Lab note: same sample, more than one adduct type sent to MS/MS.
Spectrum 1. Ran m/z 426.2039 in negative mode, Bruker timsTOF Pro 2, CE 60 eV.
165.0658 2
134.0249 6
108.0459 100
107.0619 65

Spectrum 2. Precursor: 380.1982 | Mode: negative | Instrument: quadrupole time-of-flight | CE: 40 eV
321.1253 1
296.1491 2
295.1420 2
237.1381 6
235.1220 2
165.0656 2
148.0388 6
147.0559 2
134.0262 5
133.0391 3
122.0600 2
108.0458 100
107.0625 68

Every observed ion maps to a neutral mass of 381.2057 from 426.2039 as [M+HCOO]-, 381.2055 from 380.1982 as [M-H]-.
1. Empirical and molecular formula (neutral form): C22H27N3O3
2. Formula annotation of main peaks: from the [M-H]- precursor, 237.1381 C16H17N2-, 148.0388 C8H6NO2-, 134.0262 C7H4NO2-, 108.0458 C6H6NO-, 107.0625 C6H7N2-
3. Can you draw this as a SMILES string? CCCNC(=O)Nc1cccc(OCC(=O)NC2CCCc3ccccc32)c1
